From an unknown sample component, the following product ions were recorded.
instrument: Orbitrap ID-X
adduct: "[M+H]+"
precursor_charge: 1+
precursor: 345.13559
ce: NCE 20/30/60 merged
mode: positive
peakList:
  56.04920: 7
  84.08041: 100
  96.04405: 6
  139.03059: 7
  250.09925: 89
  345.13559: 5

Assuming [M+H]+, subtracting the adduct gives 345.13559 - 1.0073 = 344.1283 Da for the neutral.
Of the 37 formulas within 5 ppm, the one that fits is C19H21ClN2O2 (-2.4 ppm, RDBE 10).
Main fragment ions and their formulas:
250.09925 C14H17ClNO+, loss of C5H5NO
139.03059 C8H8Cl+, loss of C11H14N2O2
96.04405 C5H6NO+, loss of C14H16ClNO
84.08041 C5H10N+, loss of C14H12ClNO2; tetrahydropyridinium (piperidine type)
56.04920 C3H6N+, loss of C16H16ClNO2
Which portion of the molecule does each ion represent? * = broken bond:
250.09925 *C1CCCN(C(=O)CCc2cccc(Cl)c2)C1
139.03059 *CCc1cccc(Cl)c1
96.04405 *Oc1ccncc1
84.08041 *C1CCCN(*)C1
Verdict: O=C(CCc1cccc(Cl)c1)N1CCCC(Oc2ccncc2)C1 (formula C19H21ClN2O2).
